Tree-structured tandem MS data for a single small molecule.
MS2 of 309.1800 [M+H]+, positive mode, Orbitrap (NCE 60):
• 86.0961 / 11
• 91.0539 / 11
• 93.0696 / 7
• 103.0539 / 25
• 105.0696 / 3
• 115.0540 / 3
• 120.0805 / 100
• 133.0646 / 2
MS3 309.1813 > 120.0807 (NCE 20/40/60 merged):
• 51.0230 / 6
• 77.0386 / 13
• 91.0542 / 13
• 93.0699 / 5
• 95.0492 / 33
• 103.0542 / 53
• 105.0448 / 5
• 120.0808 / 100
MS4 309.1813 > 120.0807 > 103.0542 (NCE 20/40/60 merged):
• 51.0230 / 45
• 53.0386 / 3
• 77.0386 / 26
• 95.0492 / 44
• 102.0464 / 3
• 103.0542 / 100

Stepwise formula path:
C16H25N2O4+ -(C8H15NO4)-> C8H10N+ -(H3N)-> C8H7+
formula: C16H24N2O4
np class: Amino acids and Peptides > Small peptides
smiles: C(C(C)C)C(NC(=O)C(O)C(N)Cc1ccccc1)C(=O)O
name: Bestatin
